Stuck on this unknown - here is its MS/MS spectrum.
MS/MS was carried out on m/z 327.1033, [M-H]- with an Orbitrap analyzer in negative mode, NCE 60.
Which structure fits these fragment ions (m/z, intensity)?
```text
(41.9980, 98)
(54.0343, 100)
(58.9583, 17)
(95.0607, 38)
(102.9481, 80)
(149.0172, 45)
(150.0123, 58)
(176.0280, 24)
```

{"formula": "C15H16N6OS", "smiles": "Cc1cc(C(=O)NC2CN(c3ncnc4ccsc34)C2)n(C)n1"}
